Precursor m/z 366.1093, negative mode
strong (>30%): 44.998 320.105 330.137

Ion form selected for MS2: [M+HCOO]-. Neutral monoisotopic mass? 321.1113. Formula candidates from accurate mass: C16H17F2N3S (-0.1 ppm), C10H16F5N3O3 (-0.3 ppm), C18H15N3O3 (-0.8 ppm), C12H21Cl2N5O (-3.8 ppm); 24 CHNOPSFCl formulas within 5 ppm. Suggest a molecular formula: C18H15N3O3. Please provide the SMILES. O=C(NCCn1cc(-c2ccco2)cn1)c1cc2ccccc2o1. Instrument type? Orbitrap ID-X. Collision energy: NCE 15/20/60 merged.
